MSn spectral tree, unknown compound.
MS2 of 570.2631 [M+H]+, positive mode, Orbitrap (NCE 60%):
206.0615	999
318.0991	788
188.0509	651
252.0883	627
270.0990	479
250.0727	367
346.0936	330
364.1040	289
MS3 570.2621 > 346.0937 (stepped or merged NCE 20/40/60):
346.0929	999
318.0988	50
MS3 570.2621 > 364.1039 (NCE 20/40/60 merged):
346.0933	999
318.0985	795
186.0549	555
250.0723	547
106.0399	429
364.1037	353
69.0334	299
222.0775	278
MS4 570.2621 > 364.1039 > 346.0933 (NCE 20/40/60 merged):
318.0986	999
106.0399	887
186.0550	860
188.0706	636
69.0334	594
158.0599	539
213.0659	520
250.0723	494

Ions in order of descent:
C31H33FN7O3+ -(C10H21FNO2)-> C21H12N6O+
Formula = C31H32FN7O3
Smiles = CN(C)C(=O)c1cc2cnc(Nc3ccc(NC(=O)C4(C(=O)Nc5ccc(F)cc5)CC4)cc3)nc2n1C1CCCC1
Name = CDK9-IN-8
